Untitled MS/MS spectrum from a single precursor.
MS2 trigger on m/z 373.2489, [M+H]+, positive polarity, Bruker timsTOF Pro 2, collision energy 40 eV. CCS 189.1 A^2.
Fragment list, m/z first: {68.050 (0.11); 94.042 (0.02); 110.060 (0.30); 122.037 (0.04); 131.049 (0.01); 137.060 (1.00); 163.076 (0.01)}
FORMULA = C22H32N2O3
GROUPS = methoxy, secondary amine, benzene ring
SMILES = COc1cc(CNC2CCCC(C)C2C)ccc1OCc1c(C)noc1C
